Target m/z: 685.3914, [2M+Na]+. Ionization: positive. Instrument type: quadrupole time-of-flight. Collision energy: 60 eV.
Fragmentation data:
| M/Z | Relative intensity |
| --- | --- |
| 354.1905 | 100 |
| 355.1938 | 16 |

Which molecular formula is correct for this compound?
C17H25N5O2
Peak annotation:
354.1905 C17H25N5NaO2+
